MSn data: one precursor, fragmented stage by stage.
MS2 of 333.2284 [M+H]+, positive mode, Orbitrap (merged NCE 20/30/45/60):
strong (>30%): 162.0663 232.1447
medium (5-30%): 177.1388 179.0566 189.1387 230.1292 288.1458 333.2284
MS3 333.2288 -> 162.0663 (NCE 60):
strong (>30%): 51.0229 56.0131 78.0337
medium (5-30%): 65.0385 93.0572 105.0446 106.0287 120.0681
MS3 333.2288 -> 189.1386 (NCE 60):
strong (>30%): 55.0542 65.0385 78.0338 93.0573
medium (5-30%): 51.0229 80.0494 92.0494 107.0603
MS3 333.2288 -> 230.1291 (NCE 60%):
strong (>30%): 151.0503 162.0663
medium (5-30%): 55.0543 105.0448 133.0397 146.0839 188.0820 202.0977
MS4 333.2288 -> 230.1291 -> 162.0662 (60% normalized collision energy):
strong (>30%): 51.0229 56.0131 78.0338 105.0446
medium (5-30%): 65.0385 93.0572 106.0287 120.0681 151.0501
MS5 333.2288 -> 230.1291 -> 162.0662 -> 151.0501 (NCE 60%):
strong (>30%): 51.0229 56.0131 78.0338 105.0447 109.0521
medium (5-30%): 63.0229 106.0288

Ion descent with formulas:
C18H29N4O2+ -(C10H21NO)-> C8H8N3O+
C18H29N4O2+ -(C6H12N2O2)-> C12H17N2+
C18H29N4O2+ -(C5H13NO)-> C13H16N3O+ -(C5H8)-> C8H8N3O+
{"formula": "C18H28N4O2", "smiles": "CC1CCN(c2ccc(CNC(=O)N3CCC(O)CC3)cn2)CC1"}
